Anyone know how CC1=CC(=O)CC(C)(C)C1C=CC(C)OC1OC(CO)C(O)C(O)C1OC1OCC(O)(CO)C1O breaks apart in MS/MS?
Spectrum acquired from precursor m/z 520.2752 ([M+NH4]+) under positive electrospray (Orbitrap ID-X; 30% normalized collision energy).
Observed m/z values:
tall	133.101 [C10H13+]	191.143 [C13H19O+]
medium	137.096 [C9H13O+]	149.132 [C11H17+]	209.154 [C13H21O2+]
short	107.085 [C8H11+]	163.148 [C12H19+]	173.133 [C13H17+]
